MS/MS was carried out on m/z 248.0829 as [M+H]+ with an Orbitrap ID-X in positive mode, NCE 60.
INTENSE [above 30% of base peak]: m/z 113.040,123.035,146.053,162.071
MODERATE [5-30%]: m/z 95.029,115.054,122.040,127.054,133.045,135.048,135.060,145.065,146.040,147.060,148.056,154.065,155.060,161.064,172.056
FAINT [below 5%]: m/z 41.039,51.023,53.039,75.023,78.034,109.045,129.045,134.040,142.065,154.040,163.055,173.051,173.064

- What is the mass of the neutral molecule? 247.0757
- Formula: C12H10FN3O2
- Assign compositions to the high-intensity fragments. 95.029 C6H4F+, 75.023 C6H3+, 41.039 C3H5+
- SMILES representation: C1CC1c1c(C(=O)O)nnn1-c1ccc(F)cc1
